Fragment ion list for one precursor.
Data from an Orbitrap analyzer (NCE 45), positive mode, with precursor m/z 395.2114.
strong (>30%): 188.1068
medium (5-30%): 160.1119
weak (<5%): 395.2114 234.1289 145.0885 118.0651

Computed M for [M+H]+: 395.2114 - 1.0073 = 394.2041
There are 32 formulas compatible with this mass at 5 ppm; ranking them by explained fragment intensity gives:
C17H24F2N8O 0.0 ppm, 100%
C19H30N4O3S +0.7 ppm, 100%
C19H28ClFN6 -1.7 ppm, 100%
C24H27FN2O2 -3.9 ppm, 100%
C27H26N2O -1.0 ppm, 98%
Both C24H27FN2O2 and C17H24F2N8O account for the product ions equally. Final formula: C24H27FN2O2 (-3.9 ppm, RDBE 12).
Fragments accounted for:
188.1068 C12H14NO+, loss of C12H14FNO
160.1119 C11H14N+, loss of C13H14FNO2
Answer: C24H27FN2O2, CC1(C)C(=O)N(CCN2CCC(C(=O)c3ccc(F)cc3)CC2)c2ccccc21
